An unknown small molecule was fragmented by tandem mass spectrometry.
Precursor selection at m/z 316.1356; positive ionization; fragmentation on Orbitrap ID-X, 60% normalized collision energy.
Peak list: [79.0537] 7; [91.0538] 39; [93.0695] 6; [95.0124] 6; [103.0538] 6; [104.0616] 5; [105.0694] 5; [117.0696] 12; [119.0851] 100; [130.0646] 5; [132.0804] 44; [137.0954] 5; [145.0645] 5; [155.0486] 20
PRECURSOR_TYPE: [M+H]+
Q: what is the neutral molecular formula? C18H21NO2S
Please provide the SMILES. Cc1ccc(S(=O)(=O)N2CCc3ccccc3C2)c(C)c1C
